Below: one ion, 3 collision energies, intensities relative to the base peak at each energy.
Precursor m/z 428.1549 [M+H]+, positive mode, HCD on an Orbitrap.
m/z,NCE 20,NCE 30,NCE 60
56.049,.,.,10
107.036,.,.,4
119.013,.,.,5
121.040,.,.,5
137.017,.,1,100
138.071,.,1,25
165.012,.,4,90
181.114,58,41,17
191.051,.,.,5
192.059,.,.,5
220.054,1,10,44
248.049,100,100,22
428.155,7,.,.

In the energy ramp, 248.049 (C11H10N3O2S+) starts as the base peak and 137.017 (C6H5N2S+) ends as it.
Annotate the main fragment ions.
248.049 C11H10N3O2S+, 220.054 C10H10N3OS+, 181.114 C10H14FN2+, 165.012 C7H5N2OS+, 138.071 C8H9FN+, 137.017 C6H5N2S+
Top-ranked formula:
C21H22FN5O2S
Report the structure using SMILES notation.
CCc1nc2sc(C(c3ccco3)N3CCN(c4ccccc4F)CC3)c(O)n2n1
